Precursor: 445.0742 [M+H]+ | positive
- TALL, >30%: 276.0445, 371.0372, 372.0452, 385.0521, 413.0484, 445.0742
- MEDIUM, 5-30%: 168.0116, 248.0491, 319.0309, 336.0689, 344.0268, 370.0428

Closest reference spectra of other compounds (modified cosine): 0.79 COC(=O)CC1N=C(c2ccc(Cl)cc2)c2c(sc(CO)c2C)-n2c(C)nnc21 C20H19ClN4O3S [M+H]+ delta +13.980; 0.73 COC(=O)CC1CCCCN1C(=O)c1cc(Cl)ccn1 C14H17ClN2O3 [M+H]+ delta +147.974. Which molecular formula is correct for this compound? C20H17ClN4O4S. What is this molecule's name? PROTAC BET-binding moiety 2. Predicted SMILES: COC(=O)CC1N=C(c2ccc(Cl)cc2)c2c(sc(C(=O)O)c2C)-n2c(C)nnc21. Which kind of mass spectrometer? Orbitrap ID-X. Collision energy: NCE 30%.
